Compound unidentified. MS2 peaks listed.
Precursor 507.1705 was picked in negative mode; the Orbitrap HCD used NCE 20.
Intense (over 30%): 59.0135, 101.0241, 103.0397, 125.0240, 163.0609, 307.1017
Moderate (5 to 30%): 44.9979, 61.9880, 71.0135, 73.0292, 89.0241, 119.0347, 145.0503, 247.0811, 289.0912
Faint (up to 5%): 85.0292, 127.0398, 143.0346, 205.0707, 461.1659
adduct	[M+HCOO]-
formula	C20H30O12
groups	alcohol, methoxy, glycoside, benzene ring
smiles	COc1ccc(OC2OC(COC3OC(C)C(O)C(O)C3O)C(O)C(O)C2O)cc1OC
